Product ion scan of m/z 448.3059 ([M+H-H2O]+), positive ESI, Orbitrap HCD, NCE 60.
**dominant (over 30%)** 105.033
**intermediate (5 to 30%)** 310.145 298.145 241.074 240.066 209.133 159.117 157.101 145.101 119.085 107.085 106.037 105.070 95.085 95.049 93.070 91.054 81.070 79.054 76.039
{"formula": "C26H43NO6", "fragments": "107.085 C8H11+, 105.070 C8H9+, 95.049 C6H7O+, 91.054 C7H7+, 76.039 C2H6NO2+", "class": "Steroids and steroid derivatives / Bile acids, alcohols and derivatives", "np_class": "Terpenoids; Steroids; Cholane steroids", "groups": "carboxylic acid, amide, alcohol, steroid-type tetracycle", "smiles": "CC(CCC(=O)NCC(=O)O)C1CCC2C3C(O)CC4CC(O)CCC4(C)C3CC(O)C12C", "name": "Glycocholic acid"}
